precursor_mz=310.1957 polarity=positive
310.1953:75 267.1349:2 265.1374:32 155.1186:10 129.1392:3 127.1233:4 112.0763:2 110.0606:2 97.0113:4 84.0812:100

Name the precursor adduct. [M+H]+
Formula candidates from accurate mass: C16H27N3OS (+3.0 ppm), C12H27N3O6 (-5.1 ppm), C13H25F2N3O3 (+6.6 ppm), C13H23N7O2 (-9.4 ppm); 16 CHNOPSFCl formulas within 10 ppm
What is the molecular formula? C16H27N3OS
What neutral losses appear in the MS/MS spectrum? C2H7N (dimethylamine or ethylamine) to 265.1374
What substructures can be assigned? tertiary amine, urea, piperidine, thiophene
Write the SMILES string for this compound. CN(C)C1CCCN(C(=O)NCC(C)Cc2cccs2)C1
Instrument: Bruker timsTOF Pro 2
Energy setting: 20/40/60 eV combined
CCS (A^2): 172.3
